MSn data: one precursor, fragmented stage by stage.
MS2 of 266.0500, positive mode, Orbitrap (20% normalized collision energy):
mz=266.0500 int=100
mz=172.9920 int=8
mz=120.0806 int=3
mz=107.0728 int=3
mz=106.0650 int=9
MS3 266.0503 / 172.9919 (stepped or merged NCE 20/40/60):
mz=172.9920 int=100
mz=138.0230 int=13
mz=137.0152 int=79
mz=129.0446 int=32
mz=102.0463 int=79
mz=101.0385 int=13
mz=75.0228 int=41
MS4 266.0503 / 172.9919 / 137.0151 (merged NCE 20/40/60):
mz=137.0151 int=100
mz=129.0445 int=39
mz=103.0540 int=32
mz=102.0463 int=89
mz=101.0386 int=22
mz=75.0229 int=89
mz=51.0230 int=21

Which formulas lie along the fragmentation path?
C14H14Cl2N+, minus C6H7N gives C8H7Cl2+, minus ClH gives C8H6Cl+
{"adduct": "[M+H]+", "formula": "C14H13Cl2N", "smiles": "Nc1ccc(CCc2ccc(Cl)c(Cl)c2)cc1", "name": "4-(3,4-Dichlorophenethyl)aniline"}
